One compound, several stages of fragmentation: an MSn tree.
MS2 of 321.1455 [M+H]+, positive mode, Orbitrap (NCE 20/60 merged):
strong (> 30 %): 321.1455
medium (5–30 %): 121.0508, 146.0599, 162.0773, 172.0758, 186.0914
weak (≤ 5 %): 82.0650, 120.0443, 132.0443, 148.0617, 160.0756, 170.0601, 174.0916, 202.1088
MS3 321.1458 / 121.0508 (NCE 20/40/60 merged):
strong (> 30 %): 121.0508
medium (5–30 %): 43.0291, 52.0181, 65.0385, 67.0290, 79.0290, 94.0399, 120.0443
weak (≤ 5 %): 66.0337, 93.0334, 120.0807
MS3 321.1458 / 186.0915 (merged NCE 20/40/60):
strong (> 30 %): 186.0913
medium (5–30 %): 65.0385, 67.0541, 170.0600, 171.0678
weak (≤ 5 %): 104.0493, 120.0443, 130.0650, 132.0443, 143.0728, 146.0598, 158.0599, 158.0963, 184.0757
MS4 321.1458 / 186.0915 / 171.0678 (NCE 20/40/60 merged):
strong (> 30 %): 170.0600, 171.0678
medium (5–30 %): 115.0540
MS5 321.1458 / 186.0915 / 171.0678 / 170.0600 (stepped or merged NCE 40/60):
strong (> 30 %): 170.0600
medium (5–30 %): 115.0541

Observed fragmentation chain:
C17H17N6O+, minus C12H12N2O gives C5H5N4+
C17H17N6O+, minus C5H5N5 gives C12H12NO+, minus CH3 gives C11H9NO+, minus H gives C11H8NO+
Formula: C17H16N6O
Proposed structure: c1ccc2oc(C3CCCN(c4ccc5nncn5n4)C3)nc2c1
